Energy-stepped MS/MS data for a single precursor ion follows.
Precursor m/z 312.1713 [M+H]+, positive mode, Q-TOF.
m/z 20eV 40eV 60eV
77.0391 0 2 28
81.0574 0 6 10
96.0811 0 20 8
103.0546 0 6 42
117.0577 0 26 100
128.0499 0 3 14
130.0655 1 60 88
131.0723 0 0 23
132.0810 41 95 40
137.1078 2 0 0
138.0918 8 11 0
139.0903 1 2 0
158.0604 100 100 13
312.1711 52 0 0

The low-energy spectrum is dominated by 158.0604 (C10H8NO+), the high-energy spectrum by 117.0577 (C8H7N+).
Q: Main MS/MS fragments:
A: 158.0604 C10H8NO+, 138.0918 C8H12NO+, 132.0810 C9H10N+, 130.0655 C9H8N+, 128.0499 C9H6N+, 117.0577 C8H7N+, 96.0811 C6H10N+, 81.0574 C5H7N+
Q: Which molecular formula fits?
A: C18H21N3O2
Q: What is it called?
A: N-[2-(3,5-dimethyl-1,2-oxazol-4-yl)propyl]-8-methylindolizine-2-carboxamide
Q: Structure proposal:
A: Cc1noc(C)c1C(C)CNC(=O)c1cc2c(C)cccn2c1
